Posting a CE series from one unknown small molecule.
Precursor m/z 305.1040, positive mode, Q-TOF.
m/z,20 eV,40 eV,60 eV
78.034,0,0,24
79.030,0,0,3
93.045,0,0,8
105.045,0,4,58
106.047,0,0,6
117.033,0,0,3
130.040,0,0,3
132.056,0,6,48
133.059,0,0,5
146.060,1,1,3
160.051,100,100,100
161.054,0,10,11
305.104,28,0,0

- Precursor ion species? [M+H]+
- Assign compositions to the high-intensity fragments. 160.051 C8H6N3O+; 132.056 C7H6N3+
- Which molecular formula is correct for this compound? C17H12N4O2
- Write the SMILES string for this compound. Cc1ccn2ncc(C(=O)Oc3cnc4ccccc4c3)c2n1
